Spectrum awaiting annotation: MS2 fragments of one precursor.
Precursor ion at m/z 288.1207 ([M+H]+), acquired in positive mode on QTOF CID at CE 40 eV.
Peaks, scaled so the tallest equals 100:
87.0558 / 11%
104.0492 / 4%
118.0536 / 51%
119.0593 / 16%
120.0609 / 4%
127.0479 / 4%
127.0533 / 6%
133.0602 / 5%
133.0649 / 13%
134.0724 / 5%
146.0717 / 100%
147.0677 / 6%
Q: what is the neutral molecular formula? C12H13N7O2
What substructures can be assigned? amide; imide; aniline nitrogen; urea; benzene ring
Top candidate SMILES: O=C(CNc1cccc(-n2cnnn2)c1)N1CCNC1=O
Annotated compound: 1-(2-{[3-(1H-1,2,3,4-tetrazol-1-yl)phenyl]amino}acetyl)imidazolidin-2-one
